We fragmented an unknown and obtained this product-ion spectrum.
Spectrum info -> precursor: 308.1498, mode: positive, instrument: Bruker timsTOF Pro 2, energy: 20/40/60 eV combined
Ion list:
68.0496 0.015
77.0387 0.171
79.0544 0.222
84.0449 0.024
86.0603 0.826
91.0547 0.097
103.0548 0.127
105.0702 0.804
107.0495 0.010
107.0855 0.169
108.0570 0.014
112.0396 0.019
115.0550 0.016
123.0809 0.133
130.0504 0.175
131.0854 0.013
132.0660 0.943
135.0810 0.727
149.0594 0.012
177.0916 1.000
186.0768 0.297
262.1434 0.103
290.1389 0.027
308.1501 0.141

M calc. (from [M+H]+): 308.1498 - 1.0073 = 307.1425 Da
24 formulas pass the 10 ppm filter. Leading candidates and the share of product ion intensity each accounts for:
C16H21NO5 +1.8 ppm, 98%
C10H22N5O4P +5.2 ppm, 98%
C14H18FN5O2 -6.3 ppm, 75%
C9H18FN7O4 +6.8 ppm, 97%
Coverage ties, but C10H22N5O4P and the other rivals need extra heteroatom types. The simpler C16H21NO5 is right (+1.8 ppm; RDBE 7).
The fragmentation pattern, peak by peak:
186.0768 C8H12NO4+, loss of C8H10O
177.0916 C11H13O2+, loss of C5H9NO3
135.0810 C9H11O+, loss of C7H11NO4
132.0660 C5H10NO3+, loss of C11H12O2
130.0504 C5H8NO3+, loss of C11H14O2
105.0702 C8H9+, loss of C8H13NO5
86.0603 C4H8NO+, loss of C12H14O4
79.0544 C6H7+, loss of C10H15NO5
77.0387 C6H5+, loss of C10H17NO5; phenyl
Taken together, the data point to Cc1ccc(OCCC(=O)N2CCOCC2C(=O)O)cc1C (C16H21NO5).
